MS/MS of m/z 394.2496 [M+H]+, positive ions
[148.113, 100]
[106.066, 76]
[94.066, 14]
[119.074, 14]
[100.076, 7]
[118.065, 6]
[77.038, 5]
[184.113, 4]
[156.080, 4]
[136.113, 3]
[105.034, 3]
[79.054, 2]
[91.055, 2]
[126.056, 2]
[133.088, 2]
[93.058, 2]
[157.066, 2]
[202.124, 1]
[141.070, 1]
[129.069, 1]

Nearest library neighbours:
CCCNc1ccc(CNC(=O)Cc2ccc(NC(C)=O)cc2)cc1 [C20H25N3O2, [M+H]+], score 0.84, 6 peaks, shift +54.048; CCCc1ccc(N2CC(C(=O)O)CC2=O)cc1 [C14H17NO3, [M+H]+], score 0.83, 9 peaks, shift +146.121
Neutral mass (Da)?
393.2416
Candidate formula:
C24H31N3O2
Interpreted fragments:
148.113 C10H14N+, 106.066 C7H8N+, 94.066 C6H8N+
Molecular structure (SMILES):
CCCNc1ccc(CNC(=O)N2CCCC3OC(c4ccccc4)CC32)cc1
Identify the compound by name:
rac-(2R,3aR,7aR)-2-phenyl-N-{[4-(propylamino)phenyl]methyl}-octahydrofuro[3,2-b]pyridine-4-carboxamide
Which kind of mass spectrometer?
Bruker timsTOF Pro 2
Energy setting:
60 eV
CCS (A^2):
206.8
